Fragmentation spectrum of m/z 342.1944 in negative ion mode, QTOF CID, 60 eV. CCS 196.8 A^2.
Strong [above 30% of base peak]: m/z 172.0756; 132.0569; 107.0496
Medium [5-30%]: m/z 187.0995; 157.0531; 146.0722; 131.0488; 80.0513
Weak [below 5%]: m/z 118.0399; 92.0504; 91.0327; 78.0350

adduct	[M-H]-
candidate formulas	C18H25N5O2 (+2.5 ppm), C18H33NOS2 (+3.8 ppm), C15H29ClF3N3 (+4.3 ppm), C13H31FN3O4P (-5.7 ppm), C12H30ClN5O4 (+8.9 ppm); 28 CHNOPSFCl formulas within 10 ppm
formula	C18H25N5O2
fragments	187.0995 C10H11N4-; 132.0569 C7H6N3-; 107.0496 C7H7O-
groups	urea; pyridine; pyrazole
smiles	C1CCCC(CCNC(=O)Nc2ccc(-n3nc(C)cc3C)nc2)O1
name	3-[6-(3,5-dimethyl-1H-pyrazol-1-yl)pyridin-3-yl]-1-[2-(oxan-2-yl)ethyl]urea
